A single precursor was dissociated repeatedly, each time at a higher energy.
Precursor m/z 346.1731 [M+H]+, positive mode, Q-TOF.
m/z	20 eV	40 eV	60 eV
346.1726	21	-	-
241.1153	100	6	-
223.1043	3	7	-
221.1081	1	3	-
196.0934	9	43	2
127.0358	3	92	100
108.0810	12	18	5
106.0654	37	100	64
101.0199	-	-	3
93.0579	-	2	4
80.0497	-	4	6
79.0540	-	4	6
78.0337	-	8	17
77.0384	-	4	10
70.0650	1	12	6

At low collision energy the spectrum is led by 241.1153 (C12H15F2N2O+); at high energy, 127.0358 (C7H5F2+) takes over.
fragments	241.1153 C12H15F2N2O+; 196.0934 C11H12F2N+; 127.0358 C7H5F2+; 108.0810 C7H10N+; 106.0654 C7H8N+; 78.0337 C5H4N+; 77.0384 C6H5+; 70.0650 C4H8N+
formula	C19H21F2N3O
smiles	CC(NC1CCCN(Cc2ccc(F)cc2F)C1=O)c1cccnc1
